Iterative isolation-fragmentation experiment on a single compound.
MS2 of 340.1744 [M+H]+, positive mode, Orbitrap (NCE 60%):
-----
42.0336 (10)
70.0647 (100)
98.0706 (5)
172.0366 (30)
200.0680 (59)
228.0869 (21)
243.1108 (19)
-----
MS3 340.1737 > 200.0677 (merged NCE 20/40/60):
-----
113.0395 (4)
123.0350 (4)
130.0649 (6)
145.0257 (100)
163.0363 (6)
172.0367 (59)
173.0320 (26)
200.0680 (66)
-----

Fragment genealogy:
C16H21F3N5+ -(C6H12N4)-> C10H9F3N+
Molecular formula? C16H20F3N5. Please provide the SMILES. Cc1nnc(CN2CCN(c3cccc(C(F)(F)F)c3)CC2)n1C.
